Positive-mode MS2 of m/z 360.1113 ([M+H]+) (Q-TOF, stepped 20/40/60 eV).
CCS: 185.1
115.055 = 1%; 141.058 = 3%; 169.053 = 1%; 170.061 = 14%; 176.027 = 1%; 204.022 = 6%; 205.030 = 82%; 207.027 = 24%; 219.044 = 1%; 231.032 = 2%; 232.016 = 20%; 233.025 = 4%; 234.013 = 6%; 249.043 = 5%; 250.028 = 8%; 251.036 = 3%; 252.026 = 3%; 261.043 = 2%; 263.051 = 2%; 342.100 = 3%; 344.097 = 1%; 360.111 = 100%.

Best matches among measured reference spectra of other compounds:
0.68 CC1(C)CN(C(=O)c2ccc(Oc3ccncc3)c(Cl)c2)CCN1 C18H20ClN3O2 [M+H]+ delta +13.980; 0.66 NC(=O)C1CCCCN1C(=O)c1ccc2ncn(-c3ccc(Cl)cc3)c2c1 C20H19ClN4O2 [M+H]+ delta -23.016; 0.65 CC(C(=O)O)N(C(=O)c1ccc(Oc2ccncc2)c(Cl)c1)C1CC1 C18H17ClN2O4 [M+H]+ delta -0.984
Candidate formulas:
C18H18ClN3O3 (+1.0 ppm), C10H22ClN5O5S (+2.8 ppm), C16H17ClF3N3O (+7.8 ppm), C13H14N9O2P (+9.0 ppm); 91 CHNOPSFCl formulas within 10 ppm
Provide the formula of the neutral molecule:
C18H18ClN3O3
Annotated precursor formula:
C18H19ClN3O3+
Unsaturation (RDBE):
11
Which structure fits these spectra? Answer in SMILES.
O=C1CCCC(CNC(=O)c2ccc(Oc3ccncc3)c(Cl)c2)N1
